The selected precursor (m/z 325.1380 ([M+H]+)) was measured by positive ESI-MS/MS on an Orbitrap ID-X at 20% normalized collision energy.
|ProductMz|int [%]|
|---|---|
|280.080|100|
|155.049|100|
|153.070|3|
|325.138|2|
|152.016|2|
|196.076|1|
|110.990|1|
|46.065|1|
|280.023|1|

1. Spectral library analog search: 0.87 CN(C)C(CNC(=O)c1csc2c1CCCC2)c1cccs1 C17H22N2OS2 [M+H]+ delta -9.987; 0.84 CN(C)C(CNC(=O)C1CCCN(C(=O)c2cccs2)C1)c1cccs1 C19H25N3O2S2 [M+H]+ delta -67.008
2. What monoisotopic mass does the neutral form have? 324.1296
3. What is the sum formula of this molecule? C19H20N2OS
4. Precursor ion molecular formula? C19H21N2OS+
5. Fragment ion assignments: 280.080 C17H14NOS+, 155.049 C11H7O+
6. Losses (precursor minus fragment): C2H7N (dimethylamine or ethylamine) to 280.080
7. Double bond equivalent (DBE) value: 11
8. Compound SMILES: N(CC(c1cccs1)N(C)C)C(=O)c1cccc2ccccc12
